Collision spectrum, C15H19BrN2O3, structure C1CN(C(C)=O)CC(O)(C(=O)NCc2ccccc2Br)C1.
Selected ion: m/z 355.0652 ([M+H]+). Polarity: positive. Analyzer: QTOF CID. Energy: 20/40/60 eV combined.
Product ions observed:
strong (>30%): 168.965 [C7H6Br+] 313.055 [C13H18BrN2O2+] 355.067 [C15H20BrN2O3+]
medium (5-30%): 84.082 [C5H10N+] 90.047 [C7H6+] 100.077 [C5H10NO+] 110.061 [C6H8NO+] 185.992 [C7H9BrN+] 295.045 [C13H16BrN2O+]
weak (<5%): 126.092 [C7H12NO+]
